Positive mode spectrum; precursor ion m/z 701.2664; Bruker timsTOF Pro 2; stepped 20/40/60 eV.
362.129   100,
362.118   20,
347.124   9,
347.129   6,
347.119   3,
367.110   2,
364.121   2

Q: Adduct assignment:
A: [2M+Na]+
Q: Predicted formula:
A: C19H18FN3O2
